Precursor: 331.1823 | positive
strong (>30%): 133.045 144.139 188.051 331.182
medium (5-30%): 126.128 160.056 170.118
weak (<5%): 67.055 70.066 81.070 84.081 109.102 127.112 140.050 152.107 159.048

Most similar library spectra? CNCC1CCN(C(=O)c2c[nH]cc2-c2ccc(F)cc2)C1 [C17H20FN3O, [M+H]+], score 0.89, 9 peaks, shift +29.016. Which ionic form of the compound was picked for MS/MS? [M+H]+. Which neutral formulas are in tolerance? C19H23FN2O2 (+2.0 ppm), C9H27N6O5P (-9.2 ppm), C17H22F4N2 (+9.4 ppm); 37 CHNOPSFCl formulas within 10 ppm. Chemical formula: C19H23FN2O2. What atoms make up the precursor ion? C19H24FN2O2+. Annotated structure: CCCC1(CO)CCN(C(=O)c2c[nH]cc2-c2ccc(F)cc2)C1. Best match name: {1-[4-(4-fluorophenyl)-1H-pyrrole-3-carbonyl]-3-propylpyrrolidin-3-yl}methanol. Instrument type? Bruker timsTOF Pro 2. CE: stepped 20/40/60 eV. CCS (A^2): 180.6.
